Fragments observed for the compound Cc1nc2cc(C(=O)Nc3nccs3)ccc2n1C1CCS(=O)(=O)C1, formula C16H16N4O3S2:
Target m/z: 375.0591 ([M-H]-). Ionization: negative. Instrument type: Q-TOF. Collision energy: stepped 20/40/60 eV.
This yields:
- W, <5%: 155.042, 168.053, 283.068, 317.063
- M, 5-30%: 97.994 [C3H2N2S-], 155.050, 283.061, 317.072
- S, >30%: 225.078, 375.057 [C16H15N4O3S2-]
Ion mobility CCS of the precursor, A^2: 199.5
